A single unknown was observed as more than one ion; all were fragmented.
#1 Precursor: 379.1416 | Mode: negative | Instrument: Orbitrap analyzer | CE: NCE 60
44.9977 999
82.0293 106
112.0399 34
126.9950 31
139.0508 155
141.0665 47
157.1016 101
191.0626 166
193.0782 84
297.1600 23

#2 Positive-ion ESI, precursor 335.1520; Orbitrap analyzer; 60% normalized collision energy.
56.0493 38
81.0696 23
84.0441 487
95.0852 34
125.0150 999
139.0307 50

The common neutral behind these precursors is 334.1434 from 379.1416 as [M+HCOO]-, 334.1447 from 335.1520 as [M+H]+.
Formula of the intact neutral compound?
C18H23ClN2O2
Give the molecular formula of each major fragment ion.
from the [M+HCOO]- precursor, 193.0782 C12H14Cl-, 191.0626 C12H12Cl-, 157.1016 C12H13-, 139.0508 C6H7N2O2-, 82.0293 C4H4NO-
SMILES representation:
O=C1CCC(C(=O)NCC2(c3ccc(Cl)cc3)CCCCC2)N1
Identify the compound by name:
N-{[1-(4-chlorophenyl)cyclohexyl]methyl}-5-oxopyrrolidine-2-carboxamide
